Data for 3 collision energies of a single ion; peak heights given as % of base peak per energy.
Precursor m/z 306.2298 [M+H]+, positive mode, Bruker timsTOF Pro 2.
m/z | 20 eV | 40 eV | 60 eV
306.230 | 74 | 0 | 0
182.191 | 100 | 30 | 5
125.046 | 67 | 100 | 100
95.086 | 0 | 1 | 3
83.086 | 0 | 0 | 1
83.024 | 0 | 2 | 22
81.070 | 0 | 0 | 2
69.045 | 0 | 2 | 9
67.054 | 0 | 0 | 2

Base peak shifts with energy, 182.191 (C12H24N+) first, then 125.046 (C4H5N4O+) at the top of the ramp.
{"fragments": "182.191 C12H24N+; 125.046 C4H5N4O+; 83.024 C3H3N2O+", "formula": "C16H27N5O", "smiles": "O=C(Nc1cnnn1C)N1CCC(CC2CCCCC2)CC1"}
